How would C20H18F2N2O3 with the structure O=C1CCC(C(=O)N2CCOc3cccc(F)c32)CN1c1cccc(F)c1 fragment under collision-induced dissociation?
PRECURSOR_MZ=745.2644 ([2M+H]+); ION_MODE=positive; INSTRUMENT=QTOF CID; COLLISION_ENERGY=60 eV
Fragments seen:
124.056 (100), 220.077 (33), 192.084 (25), 208.077 (25), 154.066 (13), 222.093 (7)
Collision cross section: 271.1
